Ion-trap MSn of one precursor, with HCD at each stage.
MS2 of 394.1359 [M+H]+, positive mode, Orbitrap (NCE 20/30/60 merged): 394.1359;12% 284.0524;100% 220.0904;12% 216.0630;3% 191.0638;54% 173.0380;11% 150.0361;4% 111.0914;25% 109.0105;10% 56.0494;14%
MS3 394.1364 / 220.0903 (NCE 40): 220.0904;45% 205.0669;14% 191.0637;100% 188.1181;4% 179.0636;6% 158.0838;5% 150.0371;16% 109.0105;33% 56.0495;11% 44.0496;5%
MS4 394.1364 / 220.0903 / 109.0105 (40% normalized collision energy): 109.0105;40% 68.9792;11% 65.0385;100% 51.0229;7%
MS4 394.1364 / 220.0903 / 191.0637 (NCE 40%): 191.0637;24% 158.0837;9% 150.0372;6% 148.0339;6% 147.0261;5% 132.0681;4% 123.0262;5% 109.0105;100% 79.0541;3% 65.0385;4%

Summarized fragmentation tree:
C17H24N5O2S2+, minus C6H10N2O2S gives C11H14N3S+, minus CH3N gives C10H11N2S+
Question: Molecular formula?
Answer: C17H23N5O2S2
Question: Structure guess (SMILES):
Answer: Cc1nn(CCNS(=O)(=O)c2c(C)nn(C)c2C)c(C)c1-c1ccsc1
